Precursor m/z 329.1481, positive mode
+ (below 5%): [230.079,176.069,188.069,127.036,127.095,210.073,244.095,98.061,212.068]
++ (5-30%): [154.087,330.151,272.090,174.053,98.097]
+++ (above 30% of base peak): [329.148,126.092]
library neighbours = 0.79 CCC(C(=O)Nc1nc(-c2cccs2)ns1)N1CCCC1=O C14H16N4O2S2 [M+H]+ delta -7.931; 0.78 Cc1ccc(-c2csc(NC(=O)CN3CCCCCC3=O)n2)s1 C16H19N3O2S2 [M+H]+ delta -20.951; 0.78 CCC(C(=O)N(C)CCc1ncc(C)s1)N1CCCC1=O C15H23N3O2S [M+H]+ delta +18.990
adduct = [M+H]+
candidate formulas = C11H17FN8O3 (+0.2 ppm), C16H19F3N2O2 (+2.9 ppm), C14H30ClO2PS (+4.7 ppm), C14H24N4OS2 (+5.1 ppm), C16H25O5P (-9.6 ppm); 50 CHNOPSFCl formulas within 10 ppm
formula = C16H19F3N2O2
fragments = 272.090 C13H13F3NO2+, 230.079 C11H11F3NO+, 188.069 C9H9F3N+, 176.069 C8H9F3N+, 174.053 C8H7F3N+, 154.087 C8H12NO2+, 126.092 C7H12NO+, 98.097 C6H12N+
smiles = CCN1CC(C(=O)Nc2ccc(C)c(C(F)(F)F)c2)CCC1=O
instrument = Bruker timsTOF Pro 2
collision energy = 20/40/60 eV combined
ccs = 179.9
